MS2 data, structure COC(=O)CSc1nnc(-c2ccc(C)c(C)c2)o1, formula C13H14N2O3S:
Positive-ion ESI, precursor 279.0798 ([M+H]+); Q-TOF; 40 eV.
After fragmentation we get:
s [>30%]: 131.074; 105.070; 133.065; 116.050; 132.081. m [5-30%]: 163.046; 148.022; 79.054.
CCS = 162.5
